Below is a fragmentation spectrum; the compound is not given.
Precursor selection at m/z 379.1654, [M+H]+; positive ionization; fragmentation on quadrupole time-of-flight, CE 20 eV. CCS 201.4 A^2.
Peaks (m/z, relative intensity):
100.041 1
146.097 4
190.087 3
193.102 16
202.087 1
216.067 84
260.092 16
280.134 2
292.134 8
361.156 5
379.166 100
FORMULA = C22H22N2O4
SMILES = O=C(c1ccc(CN2C(=O)CCC2=O)cc1)N1CCOC(c2ccccc2)C1
